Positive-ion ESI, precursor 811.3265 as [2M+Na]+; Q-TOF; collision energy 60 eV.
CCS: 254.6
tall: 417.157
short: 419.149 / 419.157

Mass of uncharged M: 394.1675. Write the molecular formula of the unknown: C18H26N4O4S.
